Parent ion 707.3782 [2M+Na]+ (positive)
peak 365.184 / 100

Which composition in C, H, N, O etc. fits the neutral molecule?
C20H26N2O3
Looking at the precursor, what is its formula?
C40H52N4NaO6+
Major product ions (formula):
365.184 C20H26N2NaO3+
MS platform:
Bruker timsTOF Pro 2
CE:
20/40/60 eV combined
Collision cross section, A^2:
264.6
